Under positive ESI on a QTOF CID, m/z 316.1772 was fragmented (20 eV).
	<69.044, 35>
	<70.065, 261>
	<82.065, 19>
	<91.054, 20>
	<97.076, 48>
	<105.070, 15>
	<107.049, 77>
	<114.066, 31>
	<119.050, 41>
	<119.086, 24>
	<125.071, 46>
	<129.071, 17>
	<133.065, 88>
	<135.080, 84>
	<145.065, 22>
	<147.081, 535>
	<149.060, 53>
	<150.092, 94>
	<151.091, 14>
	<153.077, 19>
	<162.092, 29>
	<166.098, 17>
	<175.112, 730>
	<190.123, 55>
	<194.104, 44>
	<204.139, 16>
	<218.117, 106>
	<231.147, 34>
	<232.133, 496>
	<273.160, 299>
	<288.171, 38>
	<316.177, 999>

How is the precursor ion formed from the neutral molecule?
[M+H]+
Which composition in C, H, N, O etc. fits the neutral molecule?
C16H21N5O2
In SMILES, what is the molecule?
CCOc1ccc(C2CCCN2C(=O)Cn2nnnc2C)cc1
